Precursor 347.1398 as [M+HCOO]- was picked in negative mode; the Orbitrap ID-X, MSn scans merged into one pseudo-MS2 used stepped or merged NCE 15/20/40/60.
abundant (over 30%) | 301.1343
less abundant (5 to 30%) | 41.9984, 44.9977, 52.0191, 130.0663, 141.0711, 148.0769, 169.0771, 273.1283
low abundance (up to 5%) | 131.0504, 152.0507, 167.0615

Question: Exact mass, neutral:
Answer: 302.1419
Question: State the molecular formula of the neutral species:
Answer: C20H18N2O
Question: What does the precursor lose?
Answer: CH2O2 (formic acid from the adduct) to 301.1343
Question: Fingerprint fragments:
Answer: 41.9984 = cyanate
Question: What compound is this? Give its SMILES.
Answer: O=C(CCc1ccccc1)NN=Cc1cccc2ccccc12
